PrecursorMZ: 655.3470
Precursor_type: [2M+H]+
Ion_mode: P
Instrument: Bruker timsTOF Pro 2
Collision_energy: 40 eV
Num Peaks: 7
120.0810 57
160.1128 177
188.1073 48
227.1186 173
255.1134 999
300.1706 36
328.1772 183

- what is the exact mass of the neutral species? 327.1695
- Anyone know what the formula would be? C17H21N5O2
- What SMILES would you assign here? Cc1ccc(N2CCCC(n3cc(C(=O)N(C)C)nn3)C2=O)cc1
